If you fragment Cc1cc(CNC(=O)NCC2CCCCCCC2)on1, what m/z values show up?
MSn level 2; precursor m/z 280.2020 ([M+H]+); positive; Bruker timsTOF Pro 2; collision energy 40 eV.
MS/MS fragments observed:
72.0455 14 C3H6NO+
82.0294 4 C4H4NO+
83.0866 6 C6H11+
84.0451 4 C4H6NO+
96.0450 100 C5H6NO+
111.0560 4 C5H7N2O+
113.0719 13 C5H9N2O+
115.0513 2
139.0509 5 C6H7N2O2+
CCS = 173.1
